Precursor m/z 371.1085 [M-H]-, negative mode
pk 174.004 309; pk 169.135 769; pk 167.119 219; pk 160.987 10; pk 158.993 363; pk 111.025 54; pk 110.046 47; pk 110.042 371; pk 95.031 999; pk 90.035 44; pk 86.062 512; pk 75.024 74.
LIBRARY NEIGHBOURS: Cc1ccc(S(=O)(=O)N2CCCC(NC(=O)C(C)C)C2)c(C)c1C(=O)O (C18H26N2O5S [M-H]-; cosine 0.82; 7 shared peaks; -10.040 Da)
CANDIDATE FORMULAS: C16H21FN2O5S (+0.7 ppm), C12H20N8O2S2 (+1.9 ppm), C10H19F6N4O2P (+2.1 ppm), C17H22F2N2OS2 (+4.3 ppm), C10H21ClF4N4O4 (-8.0 ppm); 128 CHNOPSFCl formulas within 10 ppm
FORMULA: C16H21FN2O5S
FRAGMENTS: 169.135 C9H17N2O-; 95.031 C6H4F-; 86.062 C4H8NO-
SMILES: CC(C)C(=O)NC1CCCN(S(=O)(=O)c2cc(F)cc(C(=O)O)c2)C1
INSTRUMENT: Bruker timsTOF Pro 2
COLLISION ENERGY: 60 eV
CCS: 179.4
